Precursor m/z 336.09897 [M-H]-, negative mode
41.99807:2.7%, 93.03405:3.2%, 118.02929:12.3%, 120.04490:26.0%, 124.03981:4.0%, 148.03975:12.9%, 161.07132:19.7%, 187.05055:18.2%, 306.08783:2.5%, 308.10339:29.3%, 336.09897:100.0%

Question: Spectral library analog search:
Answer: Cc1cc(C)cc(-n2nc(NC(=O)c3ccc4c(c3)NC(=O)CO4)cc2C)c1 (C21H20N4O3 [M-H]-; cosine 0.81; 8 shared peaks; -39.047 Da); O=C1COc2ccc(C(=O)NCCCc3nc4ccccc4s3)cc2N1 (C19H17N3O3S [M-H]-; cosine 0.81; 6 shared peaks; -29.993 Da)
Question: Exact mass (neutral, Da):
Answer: 337.1063
Question: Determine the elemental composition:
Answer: C18H15N3O4
Question: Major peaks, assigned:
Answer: 308.10339 C17H14N3O3-, 161.07132 C9H9N2O-, 120.04490 C7H6NO-
Question: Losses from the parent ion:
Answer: CO (carbon monoxide) to 308.10339
Question: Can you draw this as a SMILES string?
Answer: O=C1CCc2cc(NC(=O)c3ccc4c(c3)OCC(=O)N4)ccc2N1
Question: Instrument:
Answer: Orbitrap ID-X
Question: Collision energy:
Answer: merged NCE 20/45/60
